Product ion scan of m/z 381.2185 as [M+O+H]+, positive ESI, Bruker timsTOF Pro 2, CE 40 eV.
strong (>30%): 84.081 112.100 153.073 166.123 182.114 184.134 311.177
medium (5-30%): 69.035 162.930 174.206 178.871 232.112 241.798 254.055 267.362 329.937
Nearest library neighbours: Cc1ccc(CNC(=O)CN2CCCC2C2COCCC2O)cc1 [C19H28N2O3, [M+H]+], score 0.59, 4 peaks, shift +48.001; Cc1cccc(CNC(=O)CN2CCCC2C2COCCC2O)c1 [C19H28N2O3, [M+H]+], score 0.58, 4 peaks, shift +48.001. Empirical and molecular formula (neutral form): C20H29FN2O3. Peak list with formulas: 184.134 C10H18NO2+; 166.123 C10H16NO+; 153.073 C9H10FO+; 112.100 C6H12N2+; 84.081 C5H10N+. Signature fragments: 84.081 = tetrahydropyridinium (piperidine type). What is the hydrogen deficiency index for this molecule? 7. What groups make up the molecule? amide; methoxy; tertiary amine; benzene ring; piperidine; aryl fluoride. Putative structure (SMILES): C1CN(CC2CCOC2)CCC1NC(=O)C(C)(OC)c1ccccc1F. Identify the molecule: 2-(2-fluorophenyl)-2-methoxy-N-{1-[(oxolan-3-yl)methyl]piperidin-4-yl}propanamide.
